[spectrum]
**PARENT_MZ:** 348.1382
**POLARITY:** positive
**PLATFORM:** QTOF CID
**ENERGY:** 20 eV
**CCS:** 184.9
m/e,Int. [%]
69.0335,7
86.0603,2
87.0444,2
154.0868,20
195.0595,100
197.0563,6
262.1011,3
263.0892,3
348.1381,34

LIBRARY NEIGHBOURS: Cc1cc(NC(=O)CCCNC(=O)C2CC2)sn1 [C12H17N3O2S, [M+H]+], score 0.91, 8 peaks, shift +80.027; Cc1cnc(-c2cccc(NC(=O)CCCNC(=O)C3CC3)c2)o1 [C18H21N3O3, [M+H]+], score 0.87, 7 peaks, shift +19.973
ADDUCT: [M+H]+
FORMULA: C17H21N3O3S
PRECURSOR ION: C17H22N3O3S+
SMILES: Cc1cc(-c2csc(NC(=O)CCCNC(=O)C3CC3)n2)c(C)o1
